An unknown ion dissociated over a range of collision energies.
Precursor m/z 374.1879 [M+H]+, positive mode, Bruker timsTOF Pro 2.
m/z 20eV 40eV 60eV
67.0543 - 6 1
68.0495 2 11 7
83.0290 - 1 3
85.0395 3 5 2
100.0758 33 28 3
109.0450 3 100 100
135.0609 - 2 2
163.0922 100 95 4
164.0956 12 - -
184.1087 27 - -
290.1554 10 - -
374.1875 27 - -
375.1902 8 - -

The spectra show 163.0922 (C11H12F+) as the strongest signal at low energy, with 109.0450 (C7H6F+) taking its place at high energy.
{"formula": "C20H24FN3O3", "name": "2-[(2R,4S)-1-[1-(3-fluorophenyl)cyclopentanecarbonyl]-4-methoxypyrrolidin-2-yl]-5-methyl-1,3,4-oxadiazole", "smiles": "COC1CC(c2nnc(C)o2)N(C(=O)C2(c3cccc(F)c3)CCCC2)C1"}
